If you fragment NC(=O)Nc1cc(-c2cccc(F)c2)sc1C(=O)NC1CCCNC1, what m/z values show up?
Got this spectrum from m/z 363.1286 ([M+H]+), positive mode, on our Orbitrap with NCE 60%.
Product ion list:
strong (>30%): 84.081 [C5H10N+] 220.023 [C11H7FNOS+] 246.003 [C12H5FNO2S+]
medium (5-30%): 56.049 [C3H6N+] 127.087 [C6H11N2O+] 148.056
weak (<5%): 55.054 [C4H7+] 101.107 [C5H13N2+] 161.064 165.017 190.013 [C10H5FNS+] 192.028 [C10H7FNS+] 194.044 [C10H9FNS+]
